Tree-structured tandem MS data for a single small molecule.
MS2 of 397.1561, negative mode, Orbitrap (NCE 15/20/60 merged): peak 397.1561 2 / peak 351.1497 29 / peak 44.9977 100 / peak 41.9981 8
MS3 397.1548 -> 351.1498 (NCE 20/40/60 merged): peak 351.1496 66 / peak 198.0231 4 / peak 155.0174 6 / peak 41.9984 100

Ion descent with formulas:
C17H25N4O5S- -(CH2O2)-> C16H23N4O3S-
Q: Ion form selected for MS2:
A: [M+HCOO]-
Q: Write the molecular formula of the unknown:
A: C16H24N4O3S
Q: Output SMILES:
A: Cc1ccc(S(=O)(=O)N2CCC(N3CCNCC3)C2)cc1C(N)=O
